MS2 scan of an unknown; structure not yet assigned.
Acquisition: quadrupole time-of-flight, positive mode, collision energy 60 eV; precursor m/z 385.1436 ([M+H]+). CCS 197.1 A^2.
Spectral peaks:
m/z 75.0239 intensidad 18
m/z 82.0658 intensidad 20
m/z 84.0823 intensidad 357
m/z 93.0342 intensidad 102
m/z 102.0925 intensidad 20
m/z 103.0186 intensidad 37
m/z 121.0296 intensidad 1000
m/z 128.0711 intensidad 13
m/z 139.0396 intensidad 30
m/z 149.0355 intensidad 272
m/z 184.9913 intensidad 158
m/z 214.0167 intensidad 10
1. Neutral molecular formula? C17H24N2O6S
2. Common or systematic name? 4-({2-oxo-2-[4-(propan-2-yloxy)piperidin-1-yl]ethyl}sulfamoyl)benzoic acid
3. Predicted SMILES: CC(C)OC1CCN(C(=O)CNS(=O)(=O)c2ccc(C(=O)O)cc2)CC1
